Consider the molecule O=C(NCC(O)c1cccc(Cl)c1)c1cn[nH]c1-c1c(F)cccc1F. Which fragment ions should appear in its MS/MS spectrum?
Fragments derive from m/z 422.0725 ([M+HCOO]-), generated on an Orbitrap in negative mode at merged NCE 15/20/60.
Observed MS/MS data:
[94.980 27 | 179.042 618 (C9H5F2N2-) | 186.047 47 (C10H5FN3-) | 187.030 22 | 194.035 21 (C11H4N3O-) | 201.034 33 | 202.041 120 | 214.041 34 | 216.057 71 | 376.067 1000 (C18H13ClF2N3O2-)]
